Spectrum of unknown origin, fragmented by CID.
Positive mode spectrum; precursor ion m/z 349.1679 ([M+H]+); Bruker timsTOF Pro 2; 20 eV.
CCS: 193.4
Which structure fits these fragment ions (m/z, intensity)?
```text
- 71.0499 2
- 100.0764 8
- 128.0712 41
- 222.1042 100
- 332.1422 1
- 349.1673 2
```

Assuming [M+H]+, what neutral mass results? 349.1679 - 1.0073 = 348.1606 Da.
58 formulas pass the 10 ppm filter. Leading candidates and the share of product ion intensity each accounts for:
C19H25ClN2O2 +0.5 ppm, 100%
C18H25N2O3P +1.0 ppm, 100%
C17H21FN4O3 +2.5 ppm, 100%
C20H20N4O2 +5.7 ppm, 100%
Coverage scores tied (C17H21FN4O3, C20H20N4O2); formula set to C17H21FN4O3 (+2.5 ppm, RDBE 9).
What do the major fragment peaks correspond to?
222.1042 C11H13FN3O+, loss of C6H9NO2
100.0764 C5H10NO+, loss of C12H12FN3O2
We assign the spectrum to 1-[(2S,3S)-2-{3-[3-fluoro-4-(morpholin-4-yl)phenyl]-1,2,4-oxadiazol-5-yl}oxolan-3-yl]methanamine, formula C17H21FN4O3, SMILES NCC1CCOC1c1nc(-c2ccc(N3CCOCC3)c(F)c2)no1.
